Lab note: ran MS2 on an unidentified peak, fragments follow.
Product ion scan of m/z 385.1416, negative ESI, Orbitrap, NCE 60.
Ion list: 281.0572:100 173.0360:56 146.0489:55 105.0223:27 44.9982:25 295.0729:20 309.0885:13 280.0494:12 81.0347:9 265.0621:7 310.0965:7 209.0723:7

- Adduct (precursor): [M+HCOO]-
- Neutral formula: C19H20N2O4
- Predicted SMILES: c12cc(NC(=O)c3ccc(OCC)c(OCC)c3)ccc1NC(=O)C2
